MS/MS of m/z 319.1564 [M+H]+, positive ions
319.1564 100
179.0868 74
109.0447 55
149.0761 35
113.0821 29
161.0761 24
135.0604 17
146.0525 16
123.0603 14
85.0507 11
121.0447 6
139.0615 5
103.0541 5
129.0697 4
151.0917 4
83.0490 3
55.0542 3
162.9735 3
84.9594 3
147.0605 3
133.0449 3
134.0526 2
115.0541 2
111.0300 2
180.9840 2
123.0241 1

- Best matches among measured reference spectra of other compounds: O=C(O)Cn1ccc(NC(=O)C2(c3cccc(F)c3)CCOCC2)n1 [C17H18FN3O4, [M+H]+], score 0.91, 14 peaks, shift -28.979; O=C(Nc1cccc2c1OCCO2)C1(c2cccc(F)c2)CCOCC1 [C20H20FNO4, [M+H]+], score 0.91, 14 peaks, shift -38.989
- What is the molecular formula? C16H19FN4O2
- Calculated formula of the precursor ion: C16H20FN4O2+
- Annotated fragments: 179.0868 C11H12FO+; 161.0761 C11H10F+; 149.0761 C10H10F+; 113.0821 C4H9N4+; 109.0447 C7H6F+
- Connectivity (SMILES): CCn1cnnc1NC(=O)C1(c2cccc(F)c2)CCOCC1
- Which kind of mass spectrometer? Orbitrap ID-X
- Energy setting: merged NCE 20/30/60
